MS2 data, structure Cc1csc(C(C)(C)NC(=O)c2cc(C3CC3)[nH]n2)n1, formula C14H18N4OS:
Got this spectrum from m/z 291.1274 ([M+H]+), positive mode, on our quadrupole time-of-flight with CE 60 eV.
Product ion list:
peakList <- data.frame(masses = c(73.012, 77.040, 100.022, 112.022, 124.022, 125.029, 135.056, 140.054),
  heights = c(15, 7, 17, 16, 4, 2, 13, 100),
  label = c(NA, NA, "C4H6NS+", NA, "C6H6NS+", "C6H7NS+", "C7H7N2O+", "C7H10NS+"))
